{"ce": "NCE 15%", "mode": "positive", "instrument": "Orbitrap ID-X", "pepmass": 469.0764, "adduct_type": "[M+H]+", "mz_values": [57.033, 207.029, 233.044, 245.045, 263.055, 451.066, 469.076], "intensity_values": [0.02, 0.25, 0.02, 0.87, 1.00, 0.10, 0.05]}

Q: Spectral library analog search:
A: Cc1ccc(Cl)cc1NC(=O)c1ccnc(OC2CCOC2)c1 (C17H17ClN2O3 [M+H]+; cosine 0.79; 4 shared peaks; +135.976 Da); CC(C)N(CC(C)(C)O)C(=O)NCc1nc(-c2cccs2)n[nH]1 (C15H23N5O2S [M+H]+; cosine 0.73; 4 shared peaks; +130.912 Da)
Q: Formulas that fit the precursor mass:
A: C23H16O11 (-0.3 ppm), C18H26Cl2N2O4S2 (-4.2 ppm), C13H22F6O7S2 (-4.3 ppm); 229 CHNOPSFCl formulas within 5 ppm
Q: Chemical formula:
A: C23H16O11
Q: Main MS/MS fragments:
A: 451.066 C23H15O10+; 263.055 C13H11O6+; 245.045 C13H9O5+; 207.029 C10H7O5+
Q: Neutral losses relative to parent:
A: H2O (water) to 451.066
Q: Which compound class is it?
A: Benzopyrans / 1-benzopyrans
Q: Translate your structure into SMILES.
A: O=C(O)c1cc(=O)c2c(OCC(O)COc3cccc4oc(C(=O)O)cc(=O)c34)cccc2o1
Q: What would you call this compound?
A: cromolyn
